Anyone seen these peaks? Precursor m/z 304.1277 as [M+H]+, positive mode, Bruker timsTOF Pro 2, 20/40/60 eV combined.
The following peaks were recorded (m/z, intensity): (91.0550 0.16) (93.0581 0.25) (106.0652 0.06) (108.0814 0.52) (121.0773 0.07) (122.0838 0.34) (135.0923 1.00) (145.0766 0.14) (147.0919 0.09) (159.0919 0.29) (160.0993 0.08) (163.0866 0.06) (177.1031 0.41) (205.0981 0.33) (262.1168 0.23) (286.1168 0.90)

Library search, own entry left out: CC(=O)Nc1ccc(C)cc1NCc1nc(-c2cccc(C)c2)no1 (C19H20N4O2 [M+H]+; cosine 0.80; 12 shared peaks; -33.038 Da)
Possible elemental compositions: C14H20F2NO2P (+1.5 ppm), C8H22FN5O2S2 (+1.7 ppm), C13H16F3N3O2 (+3.2 ppm); 32 CHNOPSFCl formulas within 10 ppm
Give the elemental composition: C13H16F3N3O2
Label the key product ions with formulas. 286.1168 C13H15F3N3O+; 205.0981 C11H13N2O2+; 122.0838 C7H10N2+
Which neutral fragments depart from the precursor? H2O (water) to 286.1168
Which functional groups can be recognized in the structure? amide, aniline nitrogen, benzene ring, trifluoromethyl
Molecular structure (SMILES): CC(=O)Nc1ccc(C)cc1NCC(=O)NCC(F)(F)F
Name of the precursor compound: 2-[(2-acetamido-5-methylphenyl)amino]-N-(2,2,2-trifluoroethyl)acetamide
